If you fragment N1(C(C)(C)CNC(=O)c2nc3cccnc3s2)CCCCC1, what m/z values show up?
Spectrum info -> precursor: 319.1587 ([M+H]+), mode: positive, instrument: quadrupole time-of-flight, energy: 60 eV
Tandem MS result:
# big peaks (> 30 %)
135.002
# mid-size peaks (5–30 %)
162.997, 137.017, 86.097, 107.991, 162.012, 103.030
# small peaks (≤ 5 %)
149.017, 165.049, 216.060, 108.986, 153.013, 82.996
